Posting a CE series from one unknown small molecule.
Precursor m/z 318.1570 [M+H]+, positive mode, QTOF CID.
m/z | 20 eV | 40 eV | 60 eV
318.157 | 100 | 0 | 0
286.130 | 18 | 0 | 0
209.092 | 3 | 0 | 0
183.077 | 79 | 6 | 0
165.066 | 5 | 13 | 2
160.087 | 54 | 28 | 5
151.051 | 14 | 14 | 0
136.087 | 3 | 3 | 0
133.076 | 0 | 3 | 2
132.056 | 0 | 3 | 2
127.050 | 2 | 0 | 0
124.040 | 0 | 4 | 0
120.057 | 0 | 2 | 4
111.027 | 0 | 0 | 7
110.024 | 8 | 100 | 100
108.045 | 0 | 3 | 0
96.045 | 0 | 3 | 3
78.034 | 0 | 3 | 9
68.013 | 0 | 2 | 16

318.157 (C15H20N5O3+) dominates at low energy and 110.024 (C5H4NO2+) at high energy.
Question: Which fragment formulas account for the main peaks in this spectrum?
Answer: 286.130 C14H16N5O2+; 183.077 C8H11N2O3+; 165.066 C8H9N2O2+; 160.087 C9H10N3+; 151.051 C7H7N2O2+; 110.024 C5H4NO2+; 68.013 C3H2NO+
Question: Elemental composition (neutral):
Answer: C15H19N5O3
Question: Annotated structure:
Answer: COC1CC(c2nc(C3CC3)n[nH]2)N(C(=O)c2ncoc2C)C1
